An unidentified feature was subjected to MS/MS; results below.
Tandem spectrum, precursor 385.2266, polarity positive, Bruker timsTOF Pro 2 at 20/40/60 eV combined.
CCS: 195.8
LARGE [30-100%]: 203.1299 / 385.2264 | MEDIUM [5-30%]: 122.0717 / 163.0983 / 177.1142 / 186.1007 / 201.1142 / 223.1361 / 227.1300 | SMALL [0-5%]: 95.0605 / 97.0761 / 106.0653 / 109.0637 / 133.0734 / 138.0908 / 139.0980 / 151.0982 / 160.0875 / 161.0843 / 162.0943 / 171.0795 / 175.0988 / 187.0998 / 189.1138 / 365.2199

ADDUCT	[M+H]+
FORMULA	C19H25FN8
SMILES	N(C)(C)c1nccc(N2CC(F)CC2CN(C)c2nnc(C)c(C)c2C#N)n1
